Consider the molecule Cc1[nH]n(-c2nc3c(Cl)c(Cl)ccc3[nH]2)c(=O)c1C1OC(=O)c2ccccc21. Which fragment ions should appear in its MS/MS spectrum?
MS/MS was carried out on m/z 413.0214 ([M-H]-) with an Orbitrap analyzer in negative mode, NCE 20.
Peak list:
211.9787: 2 | 369.0303: 27 | 413.0202: 100
